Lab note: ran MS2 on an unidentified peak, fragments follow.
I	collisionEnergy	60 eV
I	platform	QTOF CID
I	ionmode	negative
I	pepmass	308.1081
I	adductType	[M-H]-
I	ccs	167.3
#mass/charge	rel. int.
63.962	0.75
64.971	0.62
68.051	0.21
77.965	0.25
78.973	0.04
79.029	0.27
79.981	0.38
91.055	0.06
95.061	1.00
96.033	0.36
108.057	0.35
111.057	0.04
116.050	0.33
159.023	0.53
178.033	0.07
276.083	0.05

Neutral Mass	309.1147
Precursor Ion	C14H18N3O3S-
Fragments	159.023 C5H7N2O2S-; 116.050 C8H6N-; 95.061 C5H7N2-; 79.981 H2NO2S-; 79.029 C4H3N2-; 77.965 NO2S-; 64.971 HO2S-; 63.962 O2S-
Formula	C14H19N3O3S
Rdbe	7
Groups	alcohol; sulfonamide; benzene ring; pyrazole
Smiles	Cc1cnn(C)c1S(=O)(=O)NCc1ccc(CCO)cc1
